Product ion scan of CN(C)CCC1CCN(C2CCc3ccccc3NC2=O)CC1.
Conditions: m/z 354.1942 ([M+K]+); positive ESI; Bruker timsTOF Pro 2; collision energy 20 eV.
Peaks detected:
mz,intensity,formula
83.060,3,C4H7N2+
109.076,3,C6H9N2+
135.055,2,
150.103,12,
161.071,3,C9H9N2O+
163.087,19,C9H11N2O+
189.065,6,C10H14KO+
205.098,2,C11H18KO+
218.131,5,C12H21KN+
220.145,43,
246.124,59,C13H21KNO+
272.140,4,
297.135,65,C16H22KN2O+
354.192,100,C19H29KN3O+
CCS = 187.0
